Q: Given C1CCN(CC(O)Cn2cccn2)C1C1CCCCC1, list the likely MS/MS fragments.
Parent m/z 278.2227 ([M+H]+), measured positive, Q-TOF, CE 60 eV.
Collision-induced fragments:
67.0543 81 C5H7+
68.0498 22 C4H6N+
69.0450 342 C3H5N2+
70.0652 22 C4H8N+
77.0383 36 C6H5+
79.0544 76 C6H7+
80.0496 70 C5H6N+
81.0449 594 C4H5N2+
83.0602 24 C4H7N2+
84.0812 52 C5H10N+
86.0602 41 C4H8NO+
91.0543 30 C7H7+
93.0706 35 C7H9+
95.0607 103 C5H7N2+
95.0857 101 C7H11+
107.0606 222 C6H7N2+
111.0566 21 C5H7N2O+
125.0715 999 C6H9N2O+
Ion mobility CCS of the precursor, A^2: 164.1
